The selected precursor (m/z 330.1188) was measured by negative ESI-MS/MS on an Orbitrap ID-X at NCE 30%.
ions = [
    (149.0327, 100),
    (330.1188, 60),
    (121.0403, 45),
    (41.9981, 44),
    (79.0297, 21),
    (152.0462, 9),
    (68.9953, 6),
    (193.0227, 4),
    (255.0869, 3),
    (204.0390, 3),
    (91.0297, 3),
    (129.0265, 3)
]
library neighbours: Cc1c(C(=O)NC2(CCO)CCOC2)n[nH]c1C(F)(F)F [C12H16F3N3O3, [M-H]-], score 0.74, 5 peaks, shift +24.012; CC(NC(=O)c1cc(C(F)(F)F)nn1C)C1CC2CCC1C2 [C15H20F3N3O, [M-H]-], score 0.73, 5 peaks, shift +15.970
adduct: [M-H]-
formula: C13H16F3N5O2
fragments: 149.0327 C5H4F3N2-; 121.0403 C6H5N2O-; 41.9981 CNO-
smiles: COC(C(=O)NCc1cc(C(F)(F)F)nn1C)c1cnn(C)c1
